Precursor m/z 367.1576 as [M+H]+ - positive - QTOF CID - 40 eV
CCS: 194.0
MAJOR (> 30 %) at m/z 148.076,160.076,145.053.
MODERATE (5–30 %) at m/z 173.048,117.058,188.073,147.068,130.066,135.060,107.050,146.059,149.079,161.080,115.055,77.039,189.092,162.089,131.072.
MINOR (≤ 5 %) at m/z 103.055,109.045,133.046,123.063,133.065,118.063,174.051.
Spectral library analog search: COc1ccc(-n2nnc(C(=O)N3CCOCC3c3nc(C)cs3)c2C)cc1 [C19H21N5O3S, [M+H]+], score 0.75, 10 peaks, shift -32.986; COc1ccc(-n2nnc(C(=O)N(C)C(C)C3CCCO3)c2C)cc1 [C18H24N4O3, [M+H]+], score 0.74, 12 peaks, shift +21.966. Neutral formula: C20H19FN4O2. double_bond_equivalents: 13. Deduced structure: COc1cccc(-n2nnc(C(=O)NC3CC3c3cccc(F)c3)c2C)c1.
